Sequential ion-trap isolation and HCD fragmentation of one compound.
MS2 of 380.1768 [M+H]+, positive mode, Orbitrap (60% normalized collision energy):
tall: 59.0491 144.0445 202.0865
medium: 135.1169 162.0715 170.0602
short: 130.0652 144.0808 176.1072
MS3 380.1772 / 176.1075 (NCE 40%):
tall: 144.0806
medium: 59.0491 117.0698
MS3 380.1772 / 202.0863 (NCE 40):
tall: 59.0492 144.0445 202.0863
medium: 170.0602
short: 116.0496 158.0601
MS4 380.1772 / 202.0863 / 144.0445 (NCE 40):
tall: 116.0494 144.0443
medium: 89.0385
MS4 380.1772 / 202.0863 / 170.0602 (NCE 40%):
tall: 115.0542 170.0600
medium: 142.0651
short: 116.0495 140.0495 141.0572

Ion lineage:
C22H23FN3O2+, minus C11H9FN2O gives C11H14NO+
C22H23FN3O2+, minus C10H11FN2 gives C12H12NO2+, minus C3H6O gives C9H6NO+
C22H23FN3O2+, minus C10H11FN2 gives C12H12NO2+, minus CH4O gives C11H8NO+
formula	C22H22FN3O2
name	N-[2-(5-fluoro-1H-indol-3-yl)ethyl]-1-(2-methoxyethyl)-1H-indole-3-carboxamide
smiles	COCCn1cc(C(=O)NCCc2c[nH]c3ccc(F)cc23)c2ccccc21
